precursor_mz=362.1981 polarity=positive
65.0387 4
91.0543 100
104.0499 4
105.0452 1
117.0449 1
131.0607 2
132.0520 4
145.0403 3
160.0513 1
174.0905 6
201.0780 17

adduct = [M+H]+
neutral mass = 361.1903
candidate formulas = C21H23N5O (+1.6 ppm), C21H31NS2 (+2.9 ppm), C20H28ClN3O (-3.5 ppm), C13H27F4N5S (-4.2 ppm), C14H30ClF2N3O3 (-9.8 ppm); 43 CHNOPSFCl formulas within 10 ppm
formula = C21H23N5O
fragments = 104.0499 C7H6N+; 91.0543 C7H7+
smiles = Cc1nc2c3ccccc3nc(N(Cc3ccccc3)CC(C)(C)O)n2n1
instrument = Bruker timsTOF Pro 2
collision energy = 60 eV
ccs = 188.0
